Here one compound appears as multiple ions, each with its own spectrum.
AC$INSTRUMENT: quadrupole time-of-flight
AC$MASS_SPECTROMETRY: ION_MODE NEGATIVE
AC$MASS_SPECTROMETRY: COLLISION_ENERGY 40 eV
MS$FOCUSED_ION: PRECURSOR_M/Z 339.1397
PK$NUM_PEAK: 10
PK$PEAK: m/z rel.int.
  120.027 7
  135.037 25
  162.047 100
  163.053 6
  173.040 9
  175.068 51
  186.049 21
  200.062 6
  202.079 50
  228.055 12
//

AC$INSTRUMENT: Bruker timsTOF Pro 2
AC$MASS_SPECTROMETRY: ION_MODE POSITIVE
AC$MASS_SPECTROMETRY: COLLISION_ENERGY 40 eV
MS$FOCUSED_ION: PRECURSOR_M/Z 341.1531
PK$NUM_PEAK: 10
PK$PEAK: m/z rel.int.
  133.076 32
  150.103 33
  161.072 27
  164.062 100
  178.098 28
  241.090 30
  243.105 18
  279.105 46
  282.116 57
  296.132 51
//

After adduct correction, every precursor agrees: 340.1470 from 339.1397 as [M-H]-, 340.1458 from 341.1531 as [M+H]+.
- Provide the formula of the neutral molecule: C17H17FN6O
- Which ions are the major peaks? from the [M+H]+ precursor, 296.132 C16H15FN5+, 282.116 C15H13FN5+, 279.105 C16H12FN4+, 164.062 C8H7FN3+, 150.103 C8H12N3+
- 2D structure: Cn1nccc1C1NC(=O)CCC1Nc1ncnc2ccc(F)cc12
